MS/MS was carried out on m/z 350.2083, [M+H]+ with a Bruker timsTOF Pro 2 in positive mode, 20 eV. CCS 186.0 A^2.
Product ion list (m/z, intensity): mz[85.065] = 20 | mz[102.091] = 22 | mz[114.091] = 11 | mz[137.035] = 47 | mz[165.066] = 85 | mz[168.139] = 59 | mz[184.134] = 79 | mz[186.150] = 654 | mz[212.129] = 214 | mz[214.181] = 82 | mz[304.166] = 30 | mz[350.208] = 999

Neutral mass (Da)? 349.2002
Ion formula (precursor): C18H28N3O4+
Suggest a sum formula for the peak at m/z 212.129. C11H18NO3+
Deduce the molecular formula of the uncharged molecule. C18H27N3O4
Anyone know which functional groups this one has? urea; pyridine
Putative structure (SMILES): CCOc1ncccc1NC(=O)N(CC1CCCO1)CC1CCCO1
